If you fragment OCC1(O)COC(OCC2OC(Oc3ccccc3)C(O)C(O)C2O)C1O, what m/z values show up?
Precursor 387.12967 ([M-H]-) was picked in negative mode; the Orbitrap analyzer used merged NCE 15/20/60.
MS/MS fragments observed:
BIG PEAKS (>30%): [293.08648 [C11H17O9-],59.01349 [C2H3O2-],89.02404 [C3H5O3-],93.03431 [C6H5O-],233.06560 [C9H13O7-],71.01349 [C3H3O2-]]
MID-SIZE PEAKS (5-30%): [125.02406 [C6H5O3-],387.12833 [C17H23O10-],149.04523 [C5H9O5-],131.03455 [C5H7O4-],191.05559 [C7H11O6-],101.02410 [C4H5O3-],99.00845 [C4H3O3-],113.02405 [C5H5O3-]]
